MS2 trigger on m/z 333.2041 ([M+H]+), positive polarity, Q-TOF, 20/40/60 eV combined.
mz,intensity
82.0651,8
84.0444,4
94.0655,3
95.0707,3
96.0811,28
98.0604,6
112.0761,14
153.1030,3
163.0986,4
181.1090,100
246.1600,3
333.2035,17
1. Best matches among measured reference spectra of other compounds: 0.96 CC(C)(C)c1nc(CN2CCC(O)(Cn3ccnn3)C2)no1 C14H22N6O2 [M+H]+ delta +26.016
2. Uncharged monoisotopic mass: 332.1961
3. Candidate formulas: C16H24N6O2 (+2.3 ppm), C15H28N2O6 (+6.3 ppm), C24H25F (+8.4 ppm), C16H26F6 (+8.9 ppm), C17H29FO5 (-9.3 ppm); 28 CHNOPSFCl formulas within 10 ppm
4. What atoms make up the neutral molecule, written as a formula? C16H24N6O2
5. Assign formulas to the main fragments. 181.1090 C8H13N4O+, 112.0761 C6H10NO+, 96.0811 C6H10N+
6. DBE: 8
7. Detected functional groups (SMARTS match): alcohol; tertiary amine; pyrrolidine
8. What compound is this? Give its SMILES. OC1(Cn2ccnn2)CCN(Cc2noc(C3CCCCC3)n2)C1
